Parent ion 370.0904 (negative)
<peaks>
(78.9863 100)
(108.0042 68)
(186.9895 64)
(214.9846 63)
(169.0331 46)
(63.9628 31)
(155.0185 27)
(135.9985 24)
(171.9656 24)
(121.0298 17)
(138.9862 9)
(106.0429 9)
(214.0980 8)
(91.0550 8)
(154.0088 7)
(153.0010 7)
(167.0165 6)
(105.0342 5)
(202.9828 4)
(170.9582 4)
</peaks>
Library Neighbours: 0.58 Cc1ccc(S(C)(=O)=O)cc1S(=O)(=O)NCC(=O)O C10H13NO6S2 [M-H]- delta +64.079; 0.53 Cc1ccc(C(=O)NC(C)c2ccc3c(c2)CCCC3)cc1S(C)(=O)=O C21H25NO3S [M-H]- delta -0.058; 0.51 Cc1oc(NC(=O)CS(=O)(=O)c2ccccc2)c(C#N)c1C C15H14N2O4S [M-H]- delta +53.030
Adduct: [M-H]-
Neutral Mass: 371.0973
Candidate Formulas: C13H21ClF2N3O3P (-0.1 ppm), C15H21N3O4S2 (+0.9 ppm), C13H26NO5PS2 (-3.6 ppm); 120 CHNOPSFCl formulas within 10 ppm
Formula: C15H21N3O4S2
Precursor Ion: C15H20N3O4S2-
Rdbe: 7
Smiles: CCn1nc(C)c(NS(=O)(=O)c2cc(S(C)(=O)=O)ccc2C)c1C
Instrument: Bruker timsTOF Pro 2
Collision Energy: 60 eV
Ccs: 178.8
